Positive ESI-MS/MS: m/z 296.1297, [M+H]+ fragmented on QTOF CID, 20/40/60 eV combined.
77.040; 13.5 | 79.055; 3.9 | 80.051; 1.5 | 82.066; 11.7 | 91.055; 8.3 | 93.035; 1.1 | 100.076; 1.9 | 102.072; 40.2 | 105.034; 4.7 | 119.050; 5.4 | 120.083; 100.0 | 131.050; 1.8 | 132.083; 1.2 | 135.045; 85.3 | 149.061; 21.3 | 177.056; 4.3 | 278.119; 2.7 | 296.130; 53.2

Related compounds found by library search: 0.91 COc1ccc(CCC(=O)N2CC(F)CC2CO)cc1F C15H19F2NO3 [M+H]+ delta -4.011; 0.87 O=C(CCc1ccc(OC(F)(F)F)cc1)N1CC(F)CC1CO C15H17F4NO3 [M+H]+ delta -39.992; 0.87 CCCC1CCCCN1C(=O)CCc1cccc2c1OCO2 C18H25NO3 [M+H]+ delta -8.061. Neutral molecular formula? C15H18FNO4. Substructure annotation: amide, alcohol, benzene ring, pyrrolidine. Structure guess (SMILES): O=C(CCc1cccc2c1OCO2)N1CC(F)CC1CO.
